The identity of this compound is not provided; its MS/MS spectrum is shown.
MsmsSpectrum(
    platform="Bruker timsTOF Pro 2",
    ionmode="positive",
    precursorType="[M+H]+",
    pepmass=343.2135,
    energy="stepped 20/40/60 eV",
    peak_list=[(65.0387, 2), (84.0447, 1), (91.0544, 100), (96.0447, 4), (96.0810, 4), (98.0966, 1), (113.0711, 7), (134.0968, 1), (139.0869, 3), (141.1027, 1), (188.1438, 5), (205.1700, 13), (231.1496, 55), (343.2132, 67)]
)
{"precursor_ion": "C19H27N4O2+", "fragments": "231.1496 C14H19N2O+, 205.1700 C13H21N2+, 188.1438 C13H18N+, 113.0711 C5H9N2O+, 91.0544 C7H7+", "formula": "C19H26N4O2", "rdbe": "9", "smiles": "Cc1cc(CNC(=O)NCC2CCCN(Cc3ccccc3)C2)no1"}
